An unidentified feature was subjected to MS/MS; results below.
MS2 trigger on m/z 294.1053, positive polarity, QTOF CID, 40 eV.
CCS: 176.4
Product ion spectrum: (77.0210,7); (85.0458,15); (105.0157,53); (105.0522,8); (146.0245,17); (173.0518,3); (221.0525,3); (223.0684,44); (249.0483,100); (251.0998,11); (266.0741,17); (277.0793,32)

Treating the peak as [M+H]+ leaves a neutral of 294.1053 - 1.0073 = 293.0980 Da.
10 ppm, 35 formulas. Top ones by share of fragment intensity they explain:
C6H15ClF3N7O +0.5 ppm, 75%
C16H17ClFNO -0.8 ppm, 72%
C14H13F2N3O2 +1.5 ppm, 95%
C9H11N9O3 -1.6 ppm, 75%
C17H12FN3O +5.4 ppm, 73%
A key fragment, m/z 85.0458, matches C5H6F+ derived from C14H13F2N3O2 and has no counterpart in C9H11N9O3.
With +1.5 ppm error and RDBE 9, C14H13F2N3O2 fits the fragments better than the alternatives.
Consistent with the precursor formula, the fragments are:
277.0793 C14H11F2N2O2+, loss of ammonia (H3N)
266.0741 C12H10F2N3O2+, loss of ethylene (C2H4)
251.0998 C13H13F2N2O+, loss of isocyanic acid (CHNO)
249.0483 C12H7F2N2O2+, loss of C2H7N
223.0684 C11H9F2N2O+, loss of C3H5NO
105.0522 C5H7F2+, loss of C9H7N3O2
85.0458 C5H6F+, loss of C9H8FN3O2
Substructure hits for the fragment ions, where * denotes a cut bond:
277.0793 *C(=O)c1ccc(-c2noc(C3(C(F)F)CCC3)n2)cc1
251.0998 *c1ccc(-c2noc(C3(C(F)F)CCC3)n2)cc1
105.0522 *C1(C(F)F)CCC1
Everything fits NC(=O)c1ccc(-c2noc(C3(C(F)F)CCC3)n2)cc1, a C14H13F2N3O2 molecule.
